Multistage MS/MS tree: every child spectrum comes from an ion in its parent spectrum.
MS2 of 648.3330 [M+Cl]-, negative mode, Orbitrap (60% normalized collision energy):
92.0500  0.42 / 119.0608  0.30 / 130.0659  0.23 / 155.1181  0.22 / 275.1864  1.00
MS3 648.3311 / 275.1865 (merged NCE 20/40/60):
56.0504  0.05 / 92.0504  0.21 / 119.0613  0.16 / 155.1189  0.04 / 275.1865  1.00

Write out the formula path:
C36H47ClN5O4-, minus C21H24ClNO3 gives C15H23N4O-
formula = C36H47N5O4
smiles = CC(C)(C)NC(=O)C1CN(Cc2cccnc2)CCN1CC(O)CC(Cc1ccccc1)C(=O)NC1c2ccccc2CC1O
name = indinavir
